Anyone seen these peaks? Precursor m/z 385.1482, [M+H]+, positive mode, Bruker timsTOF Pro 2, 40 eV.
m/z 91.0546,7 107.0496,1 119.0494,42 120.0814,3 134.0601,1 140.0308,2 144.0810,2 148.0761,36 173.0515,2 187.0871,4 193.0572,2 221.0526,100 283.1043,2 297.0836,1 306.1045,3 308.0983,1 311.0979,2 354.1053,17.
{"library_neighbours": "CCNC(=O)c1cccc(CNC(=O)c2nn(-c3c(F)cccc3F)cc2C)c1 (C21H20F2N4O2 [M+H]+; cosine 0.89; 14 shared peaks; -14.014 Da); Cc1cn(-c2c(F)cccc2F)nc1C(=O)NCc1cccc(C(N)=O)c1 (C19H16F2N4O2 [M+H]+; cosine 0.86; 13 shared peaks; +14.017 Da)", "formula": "C20H18F2N4O2", "diagnostic_ions": "91.0546 = benzyl/tropylium", "rdbe": "13", "smiles": "O=C(NCc1cccc(C(=O)NC)c1)c1nn(-c2c(F)cccc2F)cc1C", "name": "1-(2,6-difluorophenyl)-4-methyl-N-{[3-(methylcarbamoyl)phenyl]methyl}-1H-pyrazole-3-carboxamide"}
